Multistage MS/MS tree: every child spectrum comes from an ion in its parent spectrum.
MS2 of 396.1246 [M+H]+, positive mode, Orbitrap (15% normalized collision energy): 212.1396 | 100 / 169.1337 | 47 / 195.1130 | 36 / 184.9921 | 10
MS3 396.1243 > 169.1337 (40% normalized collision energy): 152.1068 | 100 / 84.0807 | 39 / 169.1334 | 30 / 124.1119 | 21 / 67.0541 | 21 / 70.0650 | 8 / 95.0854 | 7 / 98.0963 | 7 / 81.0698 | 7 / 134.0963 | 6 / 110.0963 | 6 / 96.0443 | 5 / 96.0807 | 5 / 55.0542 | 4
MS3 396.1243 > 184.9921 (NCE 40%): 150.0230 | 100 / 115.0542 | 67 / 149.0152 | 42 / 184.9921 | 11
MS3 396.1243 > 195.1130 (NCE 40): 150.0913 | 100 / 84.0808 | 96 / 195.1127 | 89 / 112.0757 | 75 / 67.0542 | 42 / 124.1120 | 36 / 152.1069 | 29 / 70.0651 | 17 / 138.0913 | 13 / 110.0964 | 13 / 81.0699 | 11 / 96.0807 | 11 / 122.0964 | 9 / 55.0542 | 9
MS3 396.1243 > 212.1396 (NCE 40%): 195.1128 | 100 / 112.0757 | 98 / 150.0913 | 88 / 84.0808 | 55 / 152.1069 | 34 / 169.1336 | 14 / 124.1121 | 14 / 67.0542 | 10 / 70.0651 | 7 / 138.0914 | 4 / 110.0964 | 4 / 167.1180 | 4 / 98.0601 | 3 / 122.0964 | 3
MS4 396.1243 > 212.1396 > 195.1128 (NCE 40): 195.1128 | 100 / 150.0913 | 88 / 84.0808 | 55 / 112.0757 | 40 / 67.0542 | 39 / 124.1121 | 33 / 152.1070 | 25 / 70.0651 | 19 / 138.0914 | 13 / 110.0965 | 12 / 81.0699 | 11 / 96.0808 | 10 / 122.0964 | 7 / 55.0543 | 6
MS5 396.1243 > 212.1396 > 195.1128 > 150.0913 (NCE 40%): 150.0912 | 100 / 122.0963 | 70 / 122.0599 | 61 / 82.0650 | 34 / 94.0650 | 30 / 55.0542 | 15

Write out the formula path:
C19H24Cl2N3O2+ -(C10H7Cl2NO)-> C9H17N2O+
C19H24Cl2N3O2+ -(C10H17N3O2)-> C9H7Cl2+
C19H24Cl2N3O2+ -(C9H9Cl2N)-> C10H15N2O2+
C19H24Cl2N3O2+ -(C9H6Cl2)-> C10H18N3O2+ -(H3N)-> C10H15N2O2+ -(CH3NO)-> C9H12NO+
Question: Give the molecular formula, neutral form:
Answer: C19H23Cl2N3O2
Question: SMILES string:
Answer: O=C1CC(C2CCCCN2C(=O)NC2CCc3c2ccc(Cl)c3Cl)CN1
